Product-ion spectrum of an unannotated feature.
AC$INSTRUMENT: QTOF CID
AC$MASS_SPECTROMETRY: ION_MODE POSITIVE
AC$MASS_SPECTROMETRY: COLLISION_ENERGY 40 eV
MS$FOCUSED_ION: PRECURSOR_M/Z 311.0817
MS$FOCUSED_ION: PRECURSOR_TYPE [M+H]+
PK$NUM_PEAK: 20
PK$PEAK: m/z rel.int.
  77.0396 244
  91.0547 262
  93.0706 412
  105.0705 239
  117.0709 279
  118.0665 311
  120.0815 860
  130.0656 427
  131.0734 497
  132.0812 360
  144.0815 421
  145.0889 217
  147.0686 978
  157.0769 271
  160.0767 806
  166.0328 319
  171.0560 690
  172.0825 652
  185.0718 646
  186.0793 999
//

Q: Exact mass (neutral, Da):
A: 310.0736
Q: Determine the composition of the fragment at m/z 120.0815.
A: C8H10N+
Q: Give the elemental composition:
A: C12H14N4O4S
Q: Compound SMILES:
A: Cc1cc(NS(=O)(=O)c2cnnn2C)c(C(=O)O)cc1C
